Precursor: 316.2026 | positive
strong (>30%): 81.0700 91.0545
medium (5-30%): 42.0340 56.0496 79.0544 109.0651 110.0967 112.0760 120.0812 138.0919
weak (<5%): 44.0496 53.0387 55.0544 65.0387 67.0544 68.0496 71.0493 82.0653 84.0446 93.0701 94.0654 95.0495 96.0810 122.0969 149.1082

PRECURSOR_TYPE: [M+H]+
Calc. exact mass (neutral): 315.1947
Formula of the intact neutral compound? C18H25N3O2
Annotated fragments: 120.0812 C8H10N+, 112.0760 C6H10NO+, 110.0967 C7H12N+, 109.0651 C7H9O+, 91.0545 C7H7+, 81.0700 C6H9+, 79.0544 C6H7+, 56.0496 C3H6N+
Substructures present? amide; secondary amine; benzene ring; piperidine
Connectivity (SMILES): N(CC(=O)N(C)Cc1ccccc1)C(=O)C1CC12CCNCC2
Which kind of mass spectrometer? Orbitrap ID-X
Energy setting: NCE 60%
